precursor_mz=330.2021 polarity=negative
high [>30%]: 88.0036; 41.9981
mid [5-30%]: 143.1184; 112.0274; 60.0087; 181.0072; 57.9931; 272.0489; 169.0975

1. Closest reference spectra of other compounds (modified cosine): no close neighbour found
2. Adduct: [M-H]-
3. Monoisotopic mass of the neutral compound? 331.2107
4. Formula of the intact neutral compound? C15H29N3O5
5. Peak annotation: 143.1184 C7H15N2O-, 112.0274 C4H4N2O2-, 88.0036 C2H2NO3-, 60.0087 CH2NO2-, 41.9981 CNO-
6. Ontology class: Organic oxygen compounds > Organooxygen compounds > Alcohols and polyols
7. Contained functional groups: amide; alcohol
8. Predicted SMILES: CNC(=O)C(NC(=O)C(CC(C)C)C(O)C(=O)NO)C(C)(C)C
9. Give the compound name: Marimastat
10. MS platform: Orbitrap ID-X
11. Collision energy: 60% (normalized)
